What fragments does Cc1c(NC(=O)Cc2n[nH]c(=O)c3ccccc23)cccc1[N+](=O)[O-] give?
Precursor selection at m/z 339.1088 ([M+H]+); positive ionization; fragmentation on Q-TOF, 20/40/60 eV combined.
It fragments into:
-----
m/z: 77.0387 | height: 213 | ion: C6H5+
m/z: 102.0470 | height: 66
m/z: 103.0549 | height: 571
m/z: 131.0501 | height: 114 | ion: C9H7O+
m/z: 131.0617 | height: 52 | ion: C8H7N2+
m/z: 159.0561 | height: 1000 | ion: C9H7N2O+
m/z: 187.0508 | height: 324 | ion: C10H7N2O2+
m/z: 339.1092 | height: 517 | ion: C17H15N4O4+
-----
Ion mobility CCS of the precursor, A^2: 184.6
